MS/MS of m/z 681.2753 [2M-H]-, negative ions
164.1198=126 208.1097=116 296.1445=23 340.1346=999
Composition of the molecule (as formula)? C15H23N3O4S. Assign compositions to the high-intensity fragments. 208.1097 C10H14N3O2-; 164.1198 C9H14N3-. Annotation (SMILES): Cc1nc(C2CCN(S(=O)(=O)CC3CCC3)CC2)[nH]c1C(=O)O. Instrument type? Bruker timsTOF Pro 2. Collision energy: stepped 20/40/60 eV. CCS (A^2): 257.6.
